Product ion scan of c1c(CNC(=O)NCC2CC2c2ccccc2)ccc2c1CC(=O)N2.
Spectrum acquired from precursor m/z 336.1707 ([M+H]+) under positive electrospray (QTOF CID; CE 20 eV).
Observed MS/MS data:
m/z 105.0338 = 3; 131.0866 = 30 [C10H11+]; 134.0607 = 7 [C8H8NO+]; 146.0610 = 100 [C9H8NO+]; 148.1134 = 44 [C10H14N+]; 154.1214 = 3; 174.0929 = 14 [C11H12NO+]; 189.0665 = 19 [C10H9N2O2+]; 191.1181 = 12 [C11H15N2O+]; 197.1290 = 18; 203.1182 = 21 [C12H15N2O+]; 336.1722 = 3 [C20H22N3O2+].
